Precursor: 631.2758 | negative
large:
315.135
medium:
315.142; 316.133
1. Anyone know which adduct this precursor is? [2M-H]-
2. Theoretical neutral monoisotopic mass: 316.1423
3. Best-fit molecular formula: C17H20N2O4
4. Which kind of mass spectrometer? Bruker timsTOF Pro 2
5. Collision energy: 20 eV
6. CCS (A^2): 238.0
